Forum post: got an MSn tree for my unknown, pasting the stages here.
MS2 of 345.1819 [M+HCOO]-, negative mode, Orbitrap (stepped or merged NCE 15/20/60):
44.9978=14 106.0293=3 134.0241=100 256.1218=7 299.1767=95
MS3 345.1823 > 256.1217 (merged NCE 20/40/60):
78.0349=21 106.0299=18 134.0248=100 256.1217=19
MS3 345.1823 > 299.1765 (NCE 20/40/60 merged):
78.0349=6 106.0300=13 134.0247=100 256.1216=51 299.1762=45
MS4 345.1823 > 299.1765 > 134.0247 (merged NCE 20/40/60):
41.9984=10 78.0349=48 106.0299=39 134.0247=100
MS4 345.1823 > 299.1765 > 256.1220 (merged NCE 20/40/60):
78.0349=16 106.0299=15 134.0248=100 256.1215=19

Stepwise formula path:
C19H25N2O4- -(C4H9O2)-> C15H16N2O2-
C19H25N2O4- -(CH2O2)-> C18H23N2O2- -(C11H19N)-> C7H4NO2-
C19H25N2O4- -(CH2O2)-> C18H23N2O2- -(C3H7)-> C15H16N2O2-
Q: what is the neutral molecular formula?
C18H24N2O2
Structure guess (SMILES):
CC(C)Oc1ccc(NC(=O)C(C(C)C)n2cccc2)cc1
